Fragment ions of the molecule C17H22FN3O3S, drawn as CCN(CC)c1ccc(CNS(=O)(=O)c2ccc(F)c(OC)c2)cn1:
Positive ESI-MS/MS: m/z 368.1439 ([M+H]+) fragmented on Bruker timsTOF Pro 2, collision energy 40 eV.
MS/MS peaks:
<mass>122.0717 123.0919 134.0720 135.0924 150.1033 150.1159 151.1145 163.1237 178.1345 324.0820 340.1128 368.1442</mass>
<intensity>0.233 0.172 0.171 0.743 1.000 0.173 0.293 0.481 0.469 0.206 0.465 0.475</intensity>
